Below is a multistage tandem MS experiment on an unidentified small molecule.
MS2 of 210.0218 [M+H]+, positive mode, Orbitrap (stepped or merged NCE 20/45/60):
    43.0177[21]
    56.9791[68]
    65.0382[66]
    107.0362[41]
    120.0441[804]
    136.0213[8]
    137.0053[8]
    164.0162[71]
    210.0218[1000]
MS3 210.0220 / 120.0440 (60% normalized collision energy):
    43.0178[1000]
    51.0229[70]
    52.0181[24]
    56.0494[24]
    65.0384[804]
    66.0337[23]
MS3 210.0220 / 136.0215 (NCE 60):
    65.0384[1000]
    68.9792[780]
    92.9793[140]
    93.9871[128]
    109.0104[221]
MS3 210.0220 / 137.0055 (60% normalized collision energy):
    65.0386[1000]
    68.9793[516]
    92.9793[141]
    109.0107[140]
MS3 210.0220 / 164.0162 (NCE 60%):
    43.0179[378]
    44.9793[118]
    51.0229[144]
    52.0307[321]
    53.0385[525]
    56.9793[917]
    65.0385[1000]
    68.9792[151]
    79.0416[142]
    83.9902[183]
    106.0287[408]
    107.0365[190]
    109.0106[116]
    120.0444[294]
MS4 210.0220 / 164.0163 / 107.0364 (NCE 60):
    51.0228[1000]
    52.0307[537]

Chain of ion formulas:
C9H8NO3S+, minus C2H2O3 gives C7H6NS+
C9H8NO3S+, minus CH2O2 gives C8H6NOS+
State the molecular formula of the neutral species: C9H7NO3S
Translate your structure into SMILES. s1cc(C(=O)O)nc1-c1ccc(C)o1
